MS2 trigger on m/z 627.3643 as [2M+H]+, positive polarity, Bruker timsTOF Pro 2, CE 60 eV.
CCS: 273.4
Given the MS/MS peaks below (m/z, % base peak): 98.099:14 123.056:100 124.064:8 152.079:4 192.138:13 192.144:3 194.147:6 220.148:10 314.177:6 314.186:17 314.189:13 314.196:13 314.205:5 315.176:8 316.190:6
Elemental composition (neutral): C18H23N3O2
IHD? 9
Functional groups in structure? amide; benzene ring; piperidine; pyrazole
Molecular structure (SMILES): CCc1cc(C(=O)N2CCC(COc3ccccc3)CC2)[nH]n1
